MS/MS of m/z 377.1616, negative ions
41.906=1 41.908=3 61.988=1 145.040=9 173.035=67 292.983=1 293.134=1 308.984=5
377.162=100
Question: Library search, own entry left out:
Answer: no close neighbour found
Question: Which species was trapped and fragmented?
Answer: [M-H]-
Question: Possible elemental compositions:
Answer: C21H22N4O3 (-0.8 ppm), C12H24FN8O3P (-1.1 ppm), C14H27F4N2O3P (-1.8 ppm); 43 CHNOPSFCl formulas within 5 ppm
Question: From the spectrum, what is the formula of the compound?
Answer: C21H22N4O3
Question: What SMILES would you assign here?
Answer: c1(=O)[nH]c2ccccc2n1CC(=O)N1CCCN(C(=O)c2ccccc2)CC1
Question: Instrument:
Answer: Orbitrap ID-X
Question: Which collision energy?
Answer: NCE 20
